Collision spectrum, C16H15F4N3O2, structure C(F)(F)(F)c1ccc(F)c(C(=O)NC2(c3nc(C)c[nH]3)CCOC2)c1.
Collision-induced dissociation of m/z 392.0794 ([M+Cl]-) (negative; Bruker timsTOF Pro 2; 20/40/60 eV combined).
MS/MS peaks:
336.0967:100[C16H13F3N3O2-] 356.1031:17[C16H14F4N3O2-] 318.0859:16[C16H11F3N3O-] 288.0758:9[C15H9F3N3-] 149.0715:5[C8H9N2O-] 206.0239:4[C8H4F4NO-] 290.0954:3 121.0770:3[C7H9N2-]
